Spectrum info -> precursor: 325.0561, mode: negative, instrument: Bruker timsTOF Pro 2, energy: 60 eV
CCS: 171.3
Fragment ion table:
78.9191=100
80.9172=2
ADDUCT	[M-H]-
FORMULA	C14H19BrN2O2
PRECURSOR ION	C14H18BrN2O2-
FRAGMENTS	78.9191 Br-
DIAGNOSTIC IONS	78.9191 = bromide
GROUPS	amide, benzene ring, aryl bromide
SMILES	Cc1cc(Br)ccc1NC(=O)CN(C)C(=O)C(C)C
